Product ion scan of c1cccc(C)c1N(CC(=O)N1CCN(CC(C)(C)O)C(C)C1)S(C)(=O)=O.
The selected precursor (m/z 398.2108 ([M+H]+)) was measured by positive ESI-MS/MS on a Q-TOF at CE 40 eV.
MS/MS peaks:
Product m/z	Relative
260.1763	100
120.0811	44
155.1547	38
113.1080	30
111.0921	19
119.0733	11
153.1029	11
380.2014	7
141.1027	6
118.0655	6
98.0970	6
181.1339	5
198.0589	4
229.1340	4
112.1128	4
154.1465	4
